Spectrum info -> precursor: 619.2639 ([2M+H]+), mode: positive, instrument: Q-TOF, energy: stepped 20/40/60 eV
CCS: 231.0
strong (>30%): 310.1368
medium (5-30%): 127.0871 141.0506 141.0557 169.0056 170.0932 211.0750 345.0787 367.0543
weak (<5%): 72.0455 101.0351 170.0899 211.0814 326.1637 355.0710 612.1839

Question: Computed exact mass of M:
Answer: 309.1289
Question: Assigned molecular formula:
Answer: C15H17F2N3O2
Question: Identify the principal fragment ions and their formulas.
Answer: 141.0506 C8H7F2+, 127.0871 C6H11N2O+, 72.0455 C3H6NO+
Question: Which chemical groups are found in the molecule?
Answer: urea, benzene ring, aryl fluoride
Question: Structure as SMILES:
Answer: N(C(=O)NCc1cc(CC)no1)C(C)c1ccc(F)c(F)c1
